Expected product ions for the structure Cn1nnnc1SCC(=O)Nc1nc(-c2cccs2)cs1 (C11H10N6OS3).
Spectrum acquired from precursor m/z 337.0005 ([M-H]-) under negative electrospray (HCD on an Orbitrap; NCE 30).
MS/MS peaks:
Mid [5 to 30%]	263.0176	42.0094	57.9752 [CNS-]	180.9898 [C7H5N2S2-]	155.0029 [C4H3N4OS-]	337.0014 [C11H9N6OS3-]	224.9618 [C8H5N2S3-]	237.9460 [C9H4NOS3-]
High [over 30%]	55.0297	115.0080 [C2H3N4S-]	179.9817 [C7H4N2S2-]	189.0123
